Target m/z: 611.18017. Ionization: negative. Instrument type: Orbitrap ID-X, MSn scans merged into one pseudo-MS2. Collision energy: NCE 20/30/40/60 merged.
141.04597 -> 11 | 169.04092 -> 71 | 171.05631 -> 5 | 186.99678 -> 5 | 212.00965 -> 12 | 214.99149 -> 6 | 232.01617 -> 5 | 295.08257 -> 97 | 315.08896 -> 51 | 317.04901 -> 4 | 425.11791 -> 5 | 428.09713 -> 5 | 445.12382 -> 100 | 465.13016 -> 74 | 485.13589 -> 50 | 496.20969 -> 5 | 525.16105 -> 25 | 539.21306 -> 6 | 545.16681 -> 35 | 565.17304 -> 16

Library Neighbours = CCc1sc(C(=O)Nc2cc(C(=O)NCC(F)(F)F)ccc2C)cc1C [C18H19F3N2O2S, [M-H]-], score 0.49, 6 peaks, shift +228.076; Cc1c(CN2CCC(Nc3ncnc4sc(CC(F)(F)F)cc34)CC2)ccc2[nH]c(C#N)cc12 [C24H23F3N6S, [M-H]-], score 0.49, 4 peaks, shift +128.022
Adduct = [M+HCOO]-
Neutral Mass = 566.1824
Formula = C27H25F3N8OS
Fragments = 565.17304 C27H24F3N8OS-, 295.08257 C13H13F2N4S-, 169.04092 C10H5N2O-
Neutral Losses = CH2O2 (formic acid from the adduct) to 565.17304
Smiles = N#Cc1cc2cc(CN3CCC(Nc4ncnc5sc(CC(F)(F)F)cc45)CC3)c(O)cc2n1Cc1cn[nH]c1
